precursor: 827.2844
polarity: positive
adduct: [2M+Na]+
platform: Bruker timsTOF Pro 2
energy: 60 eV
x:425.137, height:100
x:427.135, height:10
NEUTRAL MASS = 402.1474
FORMULA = C18H22N6O3S
